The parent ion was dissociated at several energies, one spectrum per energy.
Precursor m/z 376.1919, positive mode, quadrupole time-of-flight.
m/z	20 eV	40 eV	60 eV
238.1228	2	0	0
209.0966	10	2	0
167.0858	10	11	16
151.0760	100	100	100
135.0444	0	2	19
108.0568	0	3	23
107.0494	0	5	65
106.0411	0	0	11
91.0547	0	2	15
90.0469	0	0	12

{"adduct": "[M+H]+", "formula": "C24H25NO3", "smiles": "COc1ccc(CNC(=O)CC(c2ccccc2)c2ccccc2)cc1OC", "name": "N-[(3,4-dimethoxyphenyl)methyl]-3,3-diphenylpropanamide"}
